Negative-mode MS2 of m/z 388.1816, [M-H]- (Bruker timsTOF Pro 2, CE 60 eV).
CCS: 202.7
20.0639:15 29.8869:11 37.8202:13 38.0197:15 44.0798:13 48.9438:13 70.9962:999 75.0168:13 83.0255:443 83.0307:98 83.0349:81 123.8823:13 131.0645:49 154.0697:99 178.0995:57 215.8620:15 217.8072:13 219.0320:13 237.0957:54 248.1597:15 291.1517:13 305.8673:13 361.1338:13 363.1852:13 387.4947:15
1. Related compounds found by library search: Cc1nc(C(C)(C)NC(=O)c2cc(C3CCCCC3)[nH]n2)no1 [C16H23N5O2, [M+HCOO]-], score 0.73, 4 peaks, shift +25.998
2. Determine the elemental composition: C19H27N5O2S
3. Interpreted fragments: 178.0995 C9H12N3O-, 154.0697 C8H12NS-
4. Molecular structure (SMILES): CC(=O)NC1CN(C(=O)c2sc(C(C)(C)C)nc2C)CC1c1ccnn1C
